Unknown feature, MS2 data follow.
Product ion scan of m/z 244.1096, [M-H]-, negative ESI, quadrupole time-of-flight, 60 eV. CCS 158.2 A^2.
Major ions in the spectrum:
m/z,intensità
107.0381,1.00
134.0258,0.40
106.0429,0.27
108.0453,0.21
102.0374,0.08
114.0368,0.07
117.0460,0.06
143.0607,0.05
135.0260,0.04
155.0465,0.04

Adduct [M-H]- -> M = 244.1096 + 1.0073 = 245.1169 Da
Mass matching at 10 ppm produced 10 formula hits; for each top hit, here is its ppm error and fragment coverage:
C5H17ClFN7O +0.7 ppm, 88%
C13H15N3O2 +1.8 ppm, 93%
C8H16ClN7 +5.3 ppm, 85%
In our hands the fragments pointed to C13H15N3O2: +1.8 ppm, RDBE 8.
Breaking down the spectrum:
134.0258 C7H4NO2-, loss of C6H10N2
107.0381 C6H5NO-, loss of C7H9N2O
106.0429 C5H4N3-, loss of C8H10O2
Answer: C13H15N3O2, CCOc1ccccc1NC(=O)c1cc(C)n[nH]1
